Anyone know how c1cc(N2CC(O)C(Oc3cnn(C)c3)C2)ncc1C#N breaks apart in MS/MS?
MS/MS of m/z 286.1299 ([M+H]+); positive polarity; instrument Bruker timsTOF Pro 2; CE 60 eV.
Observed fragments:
+++ [>30%]	172.0878 142.0533 132.0567 103.0297
++ [5-30%]	170.0720 157.0643 144.0572 143.0610
Ion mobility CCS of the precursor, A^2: 174.2
